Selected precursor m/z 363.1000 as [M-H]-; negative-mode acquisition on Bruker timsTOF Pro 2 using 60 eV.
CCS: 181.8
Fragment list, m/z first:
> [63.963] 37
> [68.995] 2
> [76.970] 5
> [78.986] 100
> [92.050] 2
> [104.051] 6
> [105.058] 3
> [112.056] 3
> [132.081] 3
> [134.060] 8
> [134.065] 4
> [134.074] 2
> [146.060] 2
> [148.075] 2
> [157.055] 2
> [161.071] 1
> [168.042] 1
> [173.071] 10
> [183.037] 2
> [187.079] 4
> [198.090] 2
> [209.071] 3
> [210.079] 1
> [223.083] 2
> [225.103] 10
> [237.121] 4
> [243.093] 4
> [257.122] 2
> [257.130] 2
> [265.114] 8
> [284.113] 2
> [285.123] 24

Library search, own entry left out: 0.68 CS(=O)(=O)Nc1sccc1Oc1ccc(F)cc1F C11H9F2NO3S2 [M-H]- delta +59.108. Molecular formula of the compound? C15H19F3N2O3S. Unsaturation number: 6. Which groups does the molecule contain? amide; aniline nitrogen; sulfonamide; benzene ring; piperidine; trifluoromethyl. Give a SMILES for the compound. Cc1ccc(C(=O)N2CCC(C(F)(F)F)CC2)cc1NS(C)(=O)=O.
